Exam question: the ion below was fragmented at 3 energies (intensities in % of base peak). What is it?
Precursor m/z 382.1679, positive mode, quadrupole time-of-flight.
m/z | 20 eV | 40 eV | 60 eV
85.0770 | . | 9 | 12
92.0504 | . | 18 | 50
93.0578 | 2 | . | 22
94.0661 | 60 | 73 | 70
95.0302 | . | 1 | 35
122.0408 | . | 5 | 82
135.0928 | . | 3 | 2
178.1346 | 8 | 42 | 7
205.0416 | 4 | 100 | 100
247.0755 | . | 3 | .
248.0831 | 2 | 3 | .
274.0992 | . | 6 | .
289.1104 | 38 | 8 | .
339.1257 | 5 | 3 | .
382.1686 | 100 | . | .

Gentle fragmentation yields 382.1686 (C20H21FN5O2+) as the main ion, while stronger fragmentation makes 205.0416 (C10H6FN2O2+) the main ion.
- Which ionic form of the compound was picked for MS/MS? [M+H]+
- Major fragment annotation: 289.1104 C14H14FN4O2+, 205.0416 C10H6FN2O2+, 95.0302 C6H4F+, 85.0770 C4H9N2+
- Neutral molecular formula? C20H20FN5O2
- Translate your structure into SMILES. n1c(C(=O)N2CCN(Cc3cccnc3)CC2)c(O)cn1-c1ccc(F)cc1
